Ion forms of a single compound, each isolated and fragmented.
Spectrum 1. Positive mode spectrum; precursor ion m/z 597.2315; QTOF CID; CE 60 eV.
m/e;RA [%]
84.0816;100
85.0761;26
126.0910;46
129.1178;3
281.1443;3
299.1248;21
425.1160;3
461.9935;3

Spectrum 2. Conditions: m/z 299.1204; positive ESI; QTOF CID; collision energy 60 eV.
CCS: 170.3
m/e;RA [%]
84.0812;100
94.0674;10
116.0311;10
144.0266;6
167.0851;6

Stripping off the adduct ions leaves 298.1121 from 597.2315 as [2M+H]+; 298.1131 from 299.1204 as [M+H]+.
FORMULA	C14H16F2N2O3
FRAGMENTS	from the [2M+H]+ precursor, 126.0910 C7H12NO+, 84.0816 C5H10N+
SMILES	c1c(F)cc(NC(=O)C2(C)CCN(C(C)=O)C2)c(O)c1F
